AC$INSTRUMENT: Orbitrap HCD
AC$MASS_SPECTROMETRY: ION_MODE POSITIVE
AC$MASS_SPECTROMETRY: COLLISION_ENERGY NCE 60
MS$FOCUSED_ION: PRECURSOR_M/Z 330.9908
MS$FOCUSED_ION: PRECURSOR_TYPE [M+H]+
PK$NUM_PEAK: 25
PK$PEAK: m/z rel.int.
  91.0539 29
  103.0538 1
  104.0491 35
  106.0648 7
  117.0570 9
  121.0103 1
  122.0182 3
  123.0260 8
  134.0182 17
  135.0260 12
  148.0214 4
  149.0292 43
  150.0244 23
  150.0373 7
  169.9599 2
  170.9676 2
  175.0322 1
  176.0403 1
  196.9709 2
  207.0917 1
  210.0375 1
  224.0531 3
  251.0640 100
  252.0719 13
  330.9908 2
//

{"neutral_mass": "329.9826", "formula": "C15H11BrN2S", "precursor_ion": "C15H12BrN2S+", "fragments": "252.0719 C15H12N2S+, 251.0640 C15H11N2S+", "rdbe": "11", "groups": "aniline nitrogen; benzene ring; thiazole; aryl bromide", "smiles": "c1(Nc2ccc(Br)cc2)nc(-c2ccccc2)cs1"}
